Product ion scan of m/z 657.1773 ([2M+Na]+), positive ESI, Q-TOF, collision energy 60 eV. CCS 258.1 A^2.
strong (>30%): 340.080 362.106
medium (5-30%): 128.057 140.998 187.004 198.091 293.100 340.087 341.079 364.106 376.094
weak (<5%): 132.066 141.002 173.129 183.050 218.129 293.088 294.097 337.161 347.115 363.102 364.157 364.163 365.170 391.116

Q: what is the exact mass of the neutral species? 317.0933. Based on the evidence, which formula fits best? C13H19NO6S. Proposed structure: CC(C)Oc1ccc(S(=O)(=O)NC(C(=O)O)C(C)O)cc1.
